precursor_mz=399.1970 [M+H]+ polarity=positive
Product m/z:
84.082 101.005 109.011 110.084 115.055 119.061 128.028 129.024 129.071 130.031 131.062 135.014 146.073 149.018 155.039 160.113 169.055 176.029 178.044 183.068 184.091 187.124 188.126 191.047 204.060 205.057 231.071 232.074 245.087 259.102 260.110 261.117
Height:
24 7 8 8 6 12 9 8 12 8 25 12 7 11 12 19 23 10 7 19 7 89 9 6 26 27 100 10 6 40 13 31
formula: C20H26N6OS
groups: thioether, benzene ring, piperidine
smiles: CC(C)Cc1nc(CSc2nnc(N3CCCCC3)n2-c2ccccc2)no1
instrument: Bruker timsTOF Pro 2
collision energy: 60 eV
ccs: 197.6
